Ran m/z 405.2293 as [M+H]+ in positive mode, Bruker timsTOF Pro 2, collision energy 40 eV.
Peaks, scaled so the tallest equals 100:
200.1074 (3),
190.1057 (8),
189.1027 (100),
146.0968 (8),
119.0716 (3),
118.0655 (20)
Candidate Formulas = C21H29FN4O3 (-0.9 ppm), C24H28N4O2 (+2.0 ppm), C19H28F4N4O (+5.2 ppm); 78 CHNOPSFCl formulas within 10 ppm
Formula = C24H28N4O2
Precursor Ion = C24H29N4O2+
Smiles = c1(C(C)NC(=O)c2cc3cc(C(C)(C)C)ccc3[nH]2)cccc(N2CCNC2=O)c1
